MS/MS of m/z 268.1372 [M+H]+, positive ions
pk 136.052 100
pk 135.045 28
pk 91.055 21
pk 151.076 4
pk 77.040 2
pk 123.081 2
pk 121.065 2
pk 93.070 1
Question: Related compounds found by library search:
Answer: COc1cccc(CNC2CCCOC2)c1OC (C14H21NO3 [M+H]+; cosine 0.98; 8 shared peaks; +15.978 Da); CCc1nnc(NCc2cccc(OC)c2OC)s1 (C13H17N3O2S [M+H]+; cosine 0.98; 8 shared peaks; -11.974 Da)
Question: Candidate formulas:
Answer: C14H21NO2S (+2.3 ppm), C9H16F3N5O (-2.9 ppm), C11H20ClF2N3 (-5.5 ppm); 10 CHNOPSFCl formulas within 10 ppm
Question: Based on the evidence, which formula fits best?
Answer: C14H21NO2S
Question: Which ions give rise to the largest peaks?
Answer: 136.052 C8H8O2+; 135.045 C8H7O2+; 91.055 C7H7+
Question: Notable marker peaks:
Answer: 91.055 = benzyl/tropylium, 77.040 = phenyl
Question: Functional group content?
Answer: methoxy, secondary amine, thioether, benzene ring
Question: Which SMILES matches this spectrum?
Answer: COc1cccc(CNC2CCSCC2)c1OC
Question: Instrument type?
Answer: Bruker timsTOF Pro 2
Question: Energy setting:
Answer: 40 eV
Question: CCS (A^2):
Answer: 163.6
